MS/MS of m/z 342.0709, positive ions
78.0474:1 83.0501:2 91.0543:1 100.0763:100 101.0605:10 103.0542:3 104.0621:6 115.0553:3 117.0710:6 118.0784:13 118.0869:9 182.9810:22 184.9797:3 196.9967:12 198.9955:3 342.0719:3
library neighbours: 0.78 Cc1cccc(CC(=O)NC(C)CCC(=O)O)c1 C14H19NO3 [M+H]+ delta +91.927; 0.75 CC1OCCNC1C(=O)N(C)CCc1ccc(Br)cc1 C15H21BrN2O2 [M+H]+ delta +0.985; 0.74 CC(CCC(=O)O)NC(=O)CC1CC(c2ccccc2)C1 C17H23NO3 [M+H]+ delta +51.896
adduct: [M+H]+
formula: C15H20BrNO3
precursor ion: C15H21BrNO3+
fragments: 196.9967 C9H10Br+; 182.9810 C8H8Br+; 118.0784 C9H10+; 101.0605 C5H9O2+; 100.0763 C5H10NO+
smiles: Cc1cc(CCC(=O)NC(C)CCC(=O)O)ccc1Br
instrument: Bruker timsTOF Pro 2
collision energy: 20/40/60 eV combined
ccs: 169.5
